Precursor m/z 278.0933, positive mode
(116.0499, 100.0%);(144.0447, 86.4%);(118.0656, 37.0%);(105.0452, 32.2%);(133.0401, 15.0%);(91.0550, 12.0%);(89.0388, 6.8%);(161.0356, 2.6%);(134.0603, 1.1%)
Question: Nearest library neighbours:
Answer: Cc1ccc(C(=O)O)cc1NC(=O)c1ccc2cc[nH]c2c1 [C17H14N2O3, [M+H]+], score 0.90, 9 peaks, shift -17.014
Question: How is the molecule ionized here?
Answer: [M+H]+
Question: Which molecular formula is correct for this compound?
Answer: C16H11N3O2
Question: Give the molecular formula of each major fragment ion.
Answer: 144.0447 C9H6NO+; 118.0656 C8H8N+; 116.0499 C8H6N+
Question: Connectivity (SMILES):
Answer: N#Cc1ccc(O)c(NC(=O)c2ccc3[nH]ccc3c2)c1
Question: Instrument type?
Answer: Bruker timsTOF Pro 2
Question: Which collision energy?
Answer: 40 eV
Question: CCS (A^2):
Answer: 239.6
